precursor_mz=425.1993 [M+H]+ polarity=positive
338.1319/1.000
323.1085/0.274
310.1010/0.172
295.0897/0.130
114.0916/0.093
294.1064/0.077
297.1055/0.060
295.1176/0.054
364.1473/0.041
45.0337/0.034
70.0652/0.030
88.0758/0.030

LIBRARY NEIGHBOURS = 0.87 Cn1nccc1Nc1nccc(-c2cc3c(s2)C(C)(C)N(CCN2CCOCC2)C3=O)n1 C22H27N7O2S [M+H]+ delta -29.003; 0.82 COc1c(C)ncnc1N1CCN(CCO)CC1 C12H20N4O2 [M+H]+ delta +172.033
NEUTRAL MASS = 424.1933
CANDIDATE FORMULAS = C20H26F2N4O4 (-0.4 ppm), C14H28N6O9 (+0.6 ppm), C23H28N4O2S (-3.0 ppm); 68 CHNOPSFCl formulas within 5 ppm
FORMULA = C23H28N4O2S
PRECURSOR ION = C23H29N4O2S+
FRAGMENTS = 338.1319 C19H20N3OS+; 310.1010 C17H16N3OS+; 295.0897 C17H15N2OS+; 294.1064 C17H16N3S+; 114.0916 C6H12NO+
SMILES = COc1ccc(-c2nc(N3CCN(CCO)CC3)c3c4c(sc3n2)CCCC4)cc1
INSTRUMENT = Orbitrap ID-X
COLLISION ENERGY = NCE 60%
